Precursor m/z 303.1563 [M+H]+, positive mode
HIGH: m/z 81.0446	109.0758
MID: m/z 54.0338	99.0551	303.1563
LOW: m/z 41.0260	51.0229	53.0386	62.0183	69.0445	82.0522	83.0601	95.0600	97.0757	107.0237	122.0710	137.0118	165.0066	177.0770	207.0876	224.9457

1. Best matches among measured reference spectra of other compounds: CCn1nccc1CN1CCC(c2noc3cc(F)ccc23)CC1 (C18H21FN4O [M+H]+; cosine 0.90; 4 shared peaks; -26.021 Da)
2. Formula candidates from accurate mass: C14H18N6O2 (-0.3 ppm), C14H26N2OS2 (+1.2 ppm), C9H21F3N6S (-3.4 ppm), C9H18F4N6O (+4.0 ppm), C13H22N2O6 (+4.1 ppm); 15 CHNOPSFCl formulas within 5 ppm
3. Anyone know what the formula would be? C14H18N6O2
4. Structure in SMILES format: CCn1nccc1CN(CCO)c1ncnc2onc(C)c12
5. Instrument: Orbitrap ID-X, MSn scans merged into one pseudo-MS2
6. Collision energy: stepped or merged NCE 20/30/40/60
